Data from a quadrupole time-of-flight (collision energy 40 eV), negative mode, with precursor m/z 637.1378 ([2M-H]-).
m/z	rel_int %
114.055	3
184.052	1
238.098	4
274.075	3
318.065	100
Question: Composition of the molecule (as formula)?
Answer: C15H14ClN3O3
Question: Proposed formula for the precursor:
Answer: C30H27Cl2N6O6-
Question: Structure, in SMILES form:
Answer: O=C(O)C1CCN(C(=O)c2c[nH]nc2-c2ccccc2Cl)C1
